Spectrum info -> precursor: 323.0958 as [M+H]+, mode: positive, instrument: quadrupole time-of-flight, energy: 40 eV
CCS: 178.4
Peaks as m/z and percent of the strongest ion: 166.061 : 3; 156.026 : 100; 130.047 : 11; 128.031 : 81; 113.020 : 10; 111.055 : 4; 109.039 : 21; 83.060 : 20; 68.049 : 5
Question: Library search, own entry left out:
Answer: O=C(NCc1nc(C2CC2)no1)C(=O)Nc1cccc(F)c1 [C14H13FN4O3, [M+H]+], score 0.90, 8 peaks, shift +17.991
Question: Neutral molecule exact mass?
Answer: 322.0877
Question: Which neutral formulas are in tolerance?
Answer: C9H16ClFN8S (-1.9 ppm), C14H12F2N4O3 (+2.4 ppm), C8H13F2N8O2P (+5.6 ppm); 70 CHNOPSFCl formulas within 10 ppm
Question: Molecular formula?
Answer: C14H12F2N4O3
Question: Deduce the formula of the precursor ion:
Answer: C14H13F2N4O3+
Question: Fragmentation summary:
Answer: 156.026 C7H4F2NO+, 130.047 C6H6F2N+, 128.031 C6H4F2N+, 109.039 C5H5N2O+, 83.060 C4H7N2+
Question: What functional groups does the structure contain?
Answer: amide, benzene ring, aryl fluoride
Question: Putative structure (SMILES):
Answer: O=C(NCc1nc(C2CC2)no1)C(=O)Nc1cc(F)cc(F)c1
